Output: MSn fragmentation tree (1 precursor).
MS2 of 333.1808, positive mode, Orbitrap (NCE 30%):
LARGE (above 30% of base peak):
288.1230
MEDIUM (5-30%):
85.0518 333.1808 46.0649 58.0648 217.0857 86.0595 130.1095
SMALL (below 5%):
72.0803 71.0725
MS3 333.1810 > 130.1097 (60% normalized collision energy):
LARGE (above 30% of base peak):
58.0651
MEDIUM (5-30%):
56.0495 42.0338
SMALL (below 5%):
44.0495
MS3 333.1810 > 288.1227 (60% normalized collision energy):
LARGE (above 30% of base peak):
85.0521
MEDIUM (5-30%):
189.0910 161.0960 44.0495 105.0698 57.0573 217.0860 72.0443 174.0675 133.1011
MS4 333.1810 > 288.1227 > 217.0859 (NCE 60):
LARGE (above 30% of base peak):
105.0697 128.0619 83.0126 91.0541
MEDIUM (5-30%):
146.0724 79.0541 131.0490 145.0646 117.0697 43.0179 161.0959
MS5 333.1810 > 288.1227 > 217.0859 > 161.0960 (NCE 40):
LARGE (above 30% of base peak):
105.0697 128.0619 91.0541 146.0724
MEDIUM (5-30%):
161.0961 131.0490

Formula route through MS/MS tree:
C18H25N2O4+ -(C12H11O3)-> C6H14N2O+
C18H25N2O4+ -(C2H7N)-> C16H18NO4+ -(C3H5NO)-> C13H13O3+ -(C2O2)-> C11H13O+
ADDUCT	[M+H]+
FORMULA	C18H24N2O4
SMILES	Cc1c(C)c2ccc(OCC(=O)NCCN(C)C)c(C)c2oc1=O
